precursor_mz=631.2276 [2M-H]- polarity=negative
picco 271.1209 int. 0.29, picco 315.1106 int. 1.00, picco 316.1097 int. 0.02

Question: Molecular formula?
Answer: C15H16N4O4
Question: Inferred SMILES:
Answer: O=C(O)c1ccc(C(=O)N2CCCC(c3nc(=O)[nH][nH]3)C2)cc1
Question: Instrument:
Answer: Bruker timsTOF Pro 2
Question: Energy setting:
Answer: 20/40/60 eV combined
Question: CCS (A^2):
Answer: 245.8
